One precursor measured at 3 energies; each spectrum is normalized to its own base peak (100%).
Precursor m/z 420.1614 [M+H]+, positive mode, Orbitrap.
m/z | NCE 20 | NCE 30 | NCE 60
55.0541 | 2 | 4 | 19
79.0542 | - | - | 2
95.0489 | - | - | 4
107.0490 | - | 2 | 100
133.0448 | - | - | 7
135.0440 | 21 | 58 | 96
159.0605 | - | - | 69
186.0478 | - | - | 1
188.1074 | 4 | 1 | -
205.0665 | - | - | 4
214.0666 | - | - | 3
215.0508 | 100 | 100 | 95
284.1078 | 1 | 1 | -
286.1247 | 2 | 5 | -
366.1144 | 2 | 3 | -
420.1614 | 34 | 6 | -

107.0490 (C7H7O+) becomes the base peak at high energy, while 215.0508 (C13H8FO2+) holds that role at low energy.
{"fragments": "215.0508 C13H8FO2+, 159.0605 C11H8F+, 135.0440 C8H7O2+, 107.0490 C7H7O+, 55.0541 C4H7+", "formula": "C25H22FNO4", "smiles": "O(c1ccc(C(=O)N(Cc2ccc(C(=O)O)cc2)CC2CC2)cc1)c1ccccc1F"}
